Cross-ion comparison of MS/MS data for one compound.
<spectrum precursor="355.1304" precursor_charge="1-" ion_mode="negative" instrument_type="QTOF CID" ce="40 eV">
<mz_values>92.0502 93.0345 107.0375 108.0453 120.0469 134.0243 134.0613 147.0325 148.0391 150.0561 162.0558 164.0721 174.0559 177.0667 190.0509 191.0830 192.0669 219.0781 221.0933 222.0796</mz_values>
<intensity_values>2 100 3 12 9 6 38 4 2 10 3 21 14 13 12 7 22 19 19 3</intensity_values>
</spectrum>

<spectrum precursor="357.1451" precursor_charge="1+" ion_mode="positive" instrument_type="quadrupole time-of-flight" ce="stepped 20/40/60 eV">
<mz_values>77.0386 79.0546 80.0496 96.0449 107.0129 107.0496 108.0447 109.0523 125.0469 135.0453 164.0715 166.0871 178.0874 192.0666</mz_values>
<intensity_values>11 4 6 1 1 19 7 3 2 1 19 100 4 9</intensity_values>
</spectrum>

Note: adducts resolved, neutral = 356.1377 from 355.1304 as [M-H]-; 356.1378 from 357.1451 as [M+H]+.
Q: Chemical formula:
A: C19H20N2O5
Q: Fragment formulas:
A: from the [M+H]+ precursor, 192.0666 C10H10NO3+, 166.0871 C9H12NO2+, 164.0715 C9H10NO2+, 107.0496 C7H7O+, 77.0386 C6H5+
Q: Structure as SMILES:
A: O=C(COc1ccccc1)NCC(=O)Nc1ccc2c(c1)OCCCO2
